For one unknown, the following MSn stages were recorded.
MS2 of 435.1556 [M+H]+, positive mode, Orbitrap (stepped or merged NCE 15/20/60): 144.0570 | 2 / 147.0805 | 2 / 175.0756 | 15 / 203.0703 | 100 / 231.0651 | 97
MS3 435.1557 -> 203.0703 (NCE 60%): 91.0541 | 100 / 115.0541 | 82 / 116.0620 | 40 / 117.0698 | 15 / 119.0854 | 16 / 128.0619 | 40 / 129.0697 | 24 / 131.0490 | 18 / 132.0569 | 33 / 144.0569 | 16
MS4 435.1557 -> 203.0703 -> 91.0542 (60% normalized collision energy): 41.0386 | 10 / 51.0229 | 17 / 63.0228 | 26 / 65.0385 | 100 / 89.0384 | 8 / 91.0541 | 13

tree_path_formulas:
C24H23N2O6+ -(C12H12N2O3)-> C12H11O3+
FORMULA: C24H22N2O6
SMILES: OC(=O)C(Cc1c[nH]c2ccccc12)NC(=O)Cc1c(C)c2c(O)cc(C)cc2oc1=O
